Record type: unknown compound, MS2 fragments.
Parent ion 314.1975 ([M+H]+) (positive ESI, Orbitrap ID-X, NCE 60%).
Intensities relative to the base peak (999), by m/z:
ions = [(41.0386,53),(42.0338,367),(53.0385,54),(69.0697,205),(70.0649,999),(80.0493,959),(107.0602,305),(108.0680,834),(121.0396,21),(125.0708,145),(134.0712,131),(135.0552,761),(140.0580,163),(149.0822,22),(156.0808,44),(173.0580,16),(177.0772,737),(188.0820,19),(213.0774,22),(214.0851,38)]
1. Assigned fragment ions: 177.0772 C8H9N4O+, 125.0708 C6H9N2O+, 108.0680 C6H8N2+, 107.0602 C6H7N2+, 80.0493 C5H6N+, 70.0649 C4H8N+, 69.0697 C5H9+, 42.0338 C2H4N+
2. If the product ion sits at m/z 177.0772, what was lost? C9H15N
3. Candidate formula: C17H23N5O
4. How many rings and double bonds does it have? 9
5. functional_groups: primary amine, aniline nitrogen, pyridine
6. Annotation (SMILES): CN(c1cc(-c2nc(C3(N)CCC3)no2)ccn1)C1CCCC1
